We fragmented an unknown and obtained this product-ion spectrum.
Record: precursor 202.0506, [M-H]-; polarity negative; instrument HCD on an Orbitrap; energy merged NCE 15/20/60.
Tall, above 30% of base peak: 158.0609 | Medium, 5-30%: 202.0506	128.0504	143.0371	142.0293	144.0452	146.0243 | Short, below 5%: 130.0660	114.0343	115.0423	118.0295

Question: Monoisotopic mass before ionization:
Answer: 203.0582
Question: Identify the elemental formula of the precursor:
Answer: C11H8NO3-
Question: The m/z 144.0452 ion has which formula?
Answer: C9H6NO-
Question: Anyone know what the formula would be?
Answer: C11H9NO3
Question: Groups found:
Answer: carboxylic acid; methoxy; benzene ring; pyridine
Question: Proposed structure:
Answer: COc1ccc2nccc(C(=O)O)c2c1
Question: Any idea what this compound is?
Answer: Quininic acid
Question: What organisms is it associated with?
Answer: Abutilon theophrasti
